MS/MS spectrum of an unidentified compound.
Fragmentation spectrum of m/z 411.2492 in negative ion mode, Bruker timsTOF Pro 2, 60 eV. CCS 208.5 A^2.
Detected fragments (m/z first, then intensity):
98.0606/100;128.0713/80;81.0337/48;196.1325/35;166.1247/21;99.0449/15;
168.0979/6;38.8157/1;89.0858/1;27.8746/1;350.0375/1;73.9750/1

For [M+HCOO]- the neutral molecule weighs 411.2492 - 44.9982 = 366.2510.
Formula: C20H34N2O4, -2.3 ppm, RDBE 5 (one of 24 candidates at 10 ppm).
Fragment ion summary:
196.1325 C11H18NO2-, loss of C10H17NO4
166.1247 C10H16NO-, loss of C11H19NO5
128.0713 C6H10NO2-, loss of C15H25NO4
99.0449 C5H7O2-, loss of C16H28N2O4
98.0606 C5H8NO-, loss of C16H27NO5
81.0337 C5H5O-, loss of C16H30N2O5
Structural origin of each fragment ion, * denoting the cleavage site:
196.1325 *C1CCN(C(=O)C2COC(C)C2)CC1
128.0713 *NC(=O)C1COC(C)C1
The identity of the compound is CC1CC(C(=O)NC(C)(C)C2CCN(C(=O)C3COC(C)C3)CC2)CO1, formula C20H34N2O4.
